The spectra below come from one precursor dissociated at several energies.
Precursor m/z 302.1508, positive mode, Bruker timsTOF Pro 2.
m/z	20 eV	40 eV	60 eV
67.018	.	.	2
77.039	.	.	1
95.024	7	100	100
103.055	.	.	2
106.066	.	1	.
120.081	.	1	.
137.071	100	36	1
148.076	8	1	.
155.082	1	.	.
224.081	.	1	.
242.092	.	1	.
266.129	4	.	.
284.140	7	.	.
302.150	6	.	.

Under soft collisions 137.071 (C7H9N2O+) leads; under hard collisions 95.024 (C4H3N2O+) leads.
adduct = [M+H]+
formula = C16H19N3O3
smiles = C(Cc1cccc(NC(=O)c2ccn(C(C)C)n2)c1)C(=O)O
